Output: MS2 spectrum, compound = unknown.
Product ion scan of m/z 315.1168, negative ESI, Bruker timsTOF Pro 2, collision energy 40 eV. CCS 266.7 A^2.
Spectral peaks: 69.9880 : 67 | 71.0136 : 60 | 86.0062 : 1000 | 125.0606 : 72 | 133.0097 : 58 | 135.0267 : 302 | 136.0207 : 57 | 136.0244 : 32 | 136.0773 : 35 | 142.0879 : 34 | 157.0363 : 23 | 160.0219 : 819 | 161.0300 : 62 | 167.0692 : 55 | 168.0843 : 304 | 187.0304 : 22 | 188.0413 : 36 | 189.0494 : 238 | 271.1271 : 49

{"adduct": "[M-H]-", "formula": "C17H20N2O2S", "smiles": "O=C(O)C1CCCCC1NCc1csc(-c2ccccc2)n1"}
